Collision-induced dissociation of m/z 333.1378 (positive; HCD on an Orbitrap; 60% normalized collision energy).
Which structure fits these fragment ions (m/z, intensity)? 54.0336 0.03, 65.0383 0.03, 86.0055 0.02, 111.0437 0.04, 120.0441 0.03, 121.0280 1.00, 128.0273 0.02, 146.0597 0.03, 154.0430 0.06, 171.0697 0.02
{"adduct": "[M+H]+", "formula": "C16H20N4O2S", "smiles": "Cc1nnc(N2CC(NC(=O)c3ccc(OC(C)C)cc3)C2)s1"}
